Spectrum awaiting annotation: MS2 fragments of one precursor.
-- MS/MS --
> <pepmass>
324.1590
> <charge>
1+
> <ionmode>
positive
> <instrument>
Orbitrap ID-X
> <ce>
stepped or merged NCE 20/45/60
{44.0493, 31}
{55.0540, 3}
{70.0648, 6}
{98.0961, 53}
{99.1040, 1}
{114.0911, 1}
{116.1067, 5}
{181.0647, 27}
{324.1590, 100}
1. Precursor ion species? [M+H]+
2. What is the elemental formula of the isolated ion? C20H22NO3+
3. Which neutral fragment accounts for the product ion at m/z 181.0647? C7H13NO2
4. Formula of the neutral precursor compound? C20H21NO3
5. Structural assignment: C1(C(=O)OC2CCN(C)CC2)c2ccccc2Oc2ccccc21
6. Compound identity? Xanthene-9-carboxylic acid, 1-methyl-4-piperidinyl ester
